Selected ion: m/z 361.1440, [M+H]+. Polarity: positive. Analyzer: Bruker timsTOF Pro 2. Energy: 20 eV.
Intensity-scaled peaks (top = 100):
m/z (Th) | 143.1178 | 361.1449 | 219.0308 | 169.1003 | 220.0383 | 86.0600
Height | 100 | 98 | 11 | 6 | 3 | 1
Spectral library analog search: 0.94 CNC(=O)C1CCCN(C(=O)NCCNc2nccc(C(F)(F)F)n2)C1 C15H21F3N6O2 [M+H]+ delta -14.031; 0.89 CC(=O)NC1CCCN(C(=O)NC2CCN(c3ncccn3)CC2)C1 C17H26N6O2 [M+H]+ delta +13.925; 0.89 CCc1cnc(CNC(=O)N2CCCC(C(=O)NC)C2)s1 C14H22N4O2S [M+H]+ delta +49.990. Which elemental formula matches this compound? C18H21ClN4O2. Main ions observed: 143.1178 C7H15N2O+. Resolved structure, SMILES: c1(C(=O)N2CC3OCCN(C)C3C2)nc(-c2cccc(Cl)c2)[nH]c1C.
